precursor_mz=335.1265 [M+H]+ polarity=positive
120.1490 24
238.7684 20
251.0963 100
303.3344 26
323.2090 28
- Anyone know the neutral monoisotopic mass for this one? 334.1197
- Elemental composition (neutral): C16H19ClN4O2
- IHD? 9
- Name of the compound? 4-(2-chloro-4-methylbenzoyl)-1-methyl-2-(3-methyl-1,2,4-oxadiazol-5-yl)piperazine
- Any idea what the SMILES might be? Cc1ccc(C(=O)N2CCN(C)C(c3nc(C)no3)C2)c(Cl)c1
- Instrument: Bruker timsTOF Pro 2
- Which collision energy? 20 eV
- Collision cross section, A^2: 256.2
